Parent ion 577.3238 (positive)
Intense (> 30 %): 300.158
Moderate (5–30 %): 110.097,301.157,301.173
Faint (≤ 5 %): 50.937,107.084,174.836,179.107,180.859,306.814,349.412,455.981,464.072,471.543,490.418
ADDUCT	[2M+Na]+
FORMULA	C16H23NO3
FRAGMENTS	110.097 C7H12N+
SMILES	CCOC1CC(CO)(NC(=O)c2ccccc2)C1(C)C
INSTRUMENT	Bruker timsTOF Pro 2
COLLISION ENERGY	60 eV
CCS	244.4
